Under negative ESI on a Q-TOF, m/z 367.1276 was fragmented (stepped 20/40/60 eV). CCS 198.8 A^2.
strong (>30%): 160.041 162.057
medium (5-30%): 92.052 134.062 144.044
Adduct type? [M-H-H2O]-
Best-fit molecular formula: C21H20F2N2O3
Molecular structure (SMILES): O=C(C1CCCN1C(=O)c1ccccc1OC(F)F)N1CCc2ccccc21
